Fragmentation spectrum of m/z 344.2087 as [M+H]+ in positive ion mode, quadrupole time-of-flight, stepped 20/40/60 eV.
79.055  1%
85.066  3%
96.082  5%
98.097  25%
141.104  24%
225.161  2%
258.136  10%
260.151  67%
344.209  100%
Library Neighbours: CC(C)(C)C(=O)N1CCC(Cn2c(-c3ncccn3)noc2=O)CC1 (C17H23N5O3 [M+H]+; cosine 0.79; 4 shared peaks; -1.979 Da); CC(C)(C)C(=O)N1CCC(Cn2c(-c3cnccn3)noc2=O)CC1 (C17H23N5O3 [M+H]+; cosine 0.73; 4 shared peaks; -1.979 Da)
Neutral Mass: 343.2008
Candidate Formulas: C18H25N5O2 (+1.7 ppm), C10H29N7O4S (+3.6 ppm), C12H30ClN5O4 (+8.1 ppm); 29 CHNOPSFCl formulas within 10 ppm
Formula: C18H25N5O2
Fragments: 260.151 C13H18N5O+; 258.136 C13H16N5O+; 98.097 C6H12N+
Smiles: CC(C)(C)C(=O)N1CCC(Cn2nnn(-c3ccccc3)c2=O)CC1
